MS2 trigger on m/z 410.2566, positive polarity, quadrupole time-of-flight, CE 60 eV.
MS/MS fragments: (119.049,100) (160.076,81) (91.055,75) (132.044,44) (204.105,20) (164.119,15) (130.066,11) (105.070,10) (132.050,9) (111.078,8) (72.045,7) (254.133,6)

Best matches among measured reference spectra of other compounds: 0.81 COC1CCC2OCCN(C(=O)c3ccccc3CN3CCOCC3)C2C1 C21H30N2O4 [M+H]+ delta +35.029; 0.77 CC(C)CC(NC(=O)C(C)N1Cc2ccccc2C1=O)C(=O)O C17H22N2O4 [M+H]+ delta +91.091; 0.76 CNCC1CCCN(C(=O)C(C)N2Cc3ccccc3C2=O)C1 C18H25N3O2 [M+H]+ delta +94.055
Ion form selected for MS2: [M+H]+
Determine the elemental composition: C23H31N5O2
Q: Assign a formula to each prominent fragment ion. 204.105 C12H14NO2+, 160.076 C10H10NO+, 132.044 C8H6NO+, 119.049 C8H7O+, 91.055 C7H7+
Proposed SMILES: CC1c2nnc(C3CCCC3)n2CCN1C(=O)c1ccccc1CN1CCOCC1
